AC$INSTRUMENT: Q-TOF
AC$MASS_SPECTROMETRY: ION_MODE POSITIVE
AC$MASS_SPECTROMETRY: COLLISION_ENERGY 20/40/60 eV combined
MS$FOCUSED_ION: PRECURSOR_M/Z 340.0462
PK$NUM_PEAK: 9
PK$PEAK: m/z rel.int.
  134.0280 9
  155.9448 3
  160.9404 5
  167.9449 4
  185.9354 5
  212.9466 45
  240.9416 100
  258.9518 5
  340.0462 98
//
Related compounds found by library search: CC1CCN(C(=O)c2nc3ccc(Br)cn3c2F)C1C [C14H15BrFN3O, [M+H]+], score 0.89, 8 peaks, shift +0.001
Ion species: [M+H]+
Neutral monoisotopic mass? 339.0383
Which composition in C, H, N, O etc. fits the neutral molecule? C14H15BrFN3O
Best-matching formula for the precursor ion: C14H16BrFN3O+
Main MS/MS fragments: 258.9518 C11H4BrN2O+; 240.9416 C8H3BrFN2O+; 212.9466 C7H3BrFN2+; 134.0280 C7H3FN2+
Tentative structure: CC1(C)CCN(C(=O)c2nc3ccc(Br)cn3c2F)C1
Any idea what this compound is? 1-{6-bromo-3-fluoroimidazo[1,2-a]pyridine-2-carbonyl}-3,3-dimethylpyrrolidine
